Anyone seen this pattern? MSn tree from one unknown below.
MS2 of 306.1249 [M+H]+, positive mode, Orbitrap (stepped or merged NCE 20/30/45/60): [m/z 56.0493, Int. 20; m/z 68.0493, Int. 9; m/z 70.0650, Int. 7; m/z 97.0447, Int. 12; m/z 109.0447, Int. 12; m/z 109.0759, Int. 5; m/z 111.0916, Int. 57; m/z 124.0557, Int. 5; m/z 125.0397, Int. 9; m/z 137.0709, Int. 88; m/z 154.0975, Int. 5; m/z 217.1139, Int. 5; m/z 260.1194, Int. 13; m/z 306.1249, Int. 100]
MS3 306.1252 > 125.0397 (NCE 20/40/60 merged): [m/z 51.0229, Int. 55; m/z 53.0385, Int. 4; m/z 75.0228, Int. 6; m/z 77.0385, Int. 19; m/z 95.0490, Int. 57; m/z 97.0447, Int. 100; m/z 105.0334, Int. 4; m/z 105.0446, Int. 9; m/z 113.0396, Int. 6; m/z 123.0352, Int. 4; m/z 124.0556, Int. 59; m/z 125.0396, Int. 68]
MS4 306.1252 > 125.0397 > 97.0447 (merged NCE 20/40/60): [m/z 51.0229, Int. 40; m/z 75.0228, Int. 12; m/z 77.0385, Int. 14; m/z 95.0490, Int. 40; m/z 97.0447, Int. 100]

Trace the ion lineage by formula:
C15H17FN3O3+ -(C8H11N3O2)-> C7H6FO+ -(CO)-> C6H6F+
formula: C15H16FN3O3
smiles: Cc1nn(C)c(C)c1C(=O)NC(C(=O)O)c1ccccc1F
